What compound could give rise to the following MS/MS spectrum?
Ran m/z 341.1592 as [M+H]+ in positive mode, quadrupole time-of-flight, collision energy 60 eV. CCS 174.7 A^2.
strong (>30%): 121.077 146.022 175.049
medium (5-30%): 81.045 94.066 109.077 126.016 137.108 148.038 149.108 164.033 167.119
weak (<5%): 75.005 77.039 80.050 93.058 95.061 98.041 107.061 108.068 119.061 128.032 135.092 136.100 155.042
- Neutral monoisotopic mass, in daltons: 340.1511
- What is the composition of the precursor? C16H20F3N4O+
- Note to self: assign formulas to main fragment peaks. 175.049 C7H6F3N2+, 148.038 C6H5F3N+, 146.022 C6H3F3N+
- Formula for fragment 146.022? C6H3F3N+
- Give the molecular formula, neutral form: C16H19F3N4O
- Assigned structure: CCn1nccc1C1OCCC1CNc1cc(C(F)(F)F)ccn1
